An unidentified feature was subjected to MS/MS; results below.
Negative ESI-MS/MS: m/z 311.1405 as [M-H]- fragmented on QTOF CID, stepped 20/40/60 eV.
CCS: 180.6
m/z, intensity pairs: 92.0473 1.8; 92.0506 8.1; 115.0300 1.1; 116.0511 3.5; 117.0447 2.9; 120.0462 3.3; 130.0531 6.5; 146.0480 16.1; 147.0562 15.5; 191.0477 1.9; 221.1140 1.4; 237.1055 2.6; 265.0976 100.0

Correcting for [M-H]-, the parent compound comes out at 311.1405 + 1.0073 = 312.1478 Da.
Of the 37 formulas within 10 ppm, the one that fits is C18H20N2O3 (+1.2 ppm, RDBE 10).
How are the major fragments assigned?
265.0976 C16H13N2O2-, loss of ethanol (C2H6O)
147.0562 C8H7N2O-, loss of C10H12O2
146.0480 C8H6N2O-, loss of C10H13O2
130.0531 C5H8NO3-, loss of C13H11N
120.0462 C7H6NO-, loss of C11H13NO2
116.0511 C8H6N-, loss of C10H13NO3
92.0506 C6H6N-, loss of C12H13NO3
This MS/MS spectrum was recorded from CCOC(=O)C(Cc1ccccc1)NC(=O)c1ccc(C)nc1, which has the formula C18H20N2O3.
